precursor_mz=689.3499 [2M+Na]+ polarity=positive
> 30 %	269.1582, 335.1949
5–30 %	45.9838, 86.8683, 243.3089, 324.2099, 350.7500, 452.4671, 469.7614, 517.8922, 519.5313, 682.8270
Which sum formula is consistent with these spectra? C16H23N5O3. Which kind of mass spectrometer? Bruker timsTOF Pro 2. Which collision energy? 40 eV. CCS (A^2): 243.6.
